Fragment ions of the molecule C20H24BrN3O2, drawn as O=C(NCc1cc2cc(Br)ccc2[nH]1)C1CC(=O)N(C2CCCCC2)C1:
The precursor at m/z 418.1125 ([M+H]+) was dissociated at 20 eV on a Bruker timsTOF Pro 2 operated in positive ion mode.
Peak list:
207.9764 -- 100 C9H7BrN+, 211.1448 -- 7 C11H19N2O2+, 223.1452 -- 6 C12H19N2O2+, 336.0350 -- 3 C14H15BrN3O2+, 418.1135 -- 21 C20H25BrN3O2+
